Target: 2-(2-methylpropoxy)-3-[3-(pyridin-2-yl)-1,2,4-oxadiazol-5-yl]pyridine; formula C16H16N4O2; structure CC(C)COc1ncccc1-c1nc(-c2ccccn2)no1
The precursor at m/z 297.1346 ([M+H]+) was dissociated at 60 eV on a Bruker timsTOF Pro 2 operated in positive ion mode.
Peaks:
>30%: 78.034 [C5H4N+],94.029 [C5H4NO+],120.056 [C6H6N3+],122.024
5-30%: 66.035 [C4H4N+]
<5%: 67.019,112.040
